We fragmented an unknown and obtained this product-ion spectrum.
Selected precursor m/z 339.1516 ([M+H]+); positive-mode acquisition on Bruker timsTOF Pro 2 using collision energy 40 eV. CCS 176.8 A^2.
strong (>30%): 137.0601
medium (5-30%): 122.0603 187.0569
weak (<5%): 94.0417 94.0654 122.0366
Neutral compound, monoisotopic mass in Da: 338.1442. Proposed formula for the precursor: C17H21F2N2O3+. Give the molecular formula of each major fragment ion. 187.0569 C9H9F2O2+, 137.0601 C8H9O2+, 122.0603 C7H8NO+. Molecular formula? C17H20F2N2O3. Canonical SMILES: COc1cc(CN(C)C(=O)c2[nH]c(C)cc2C)ccc1OC(F)F.
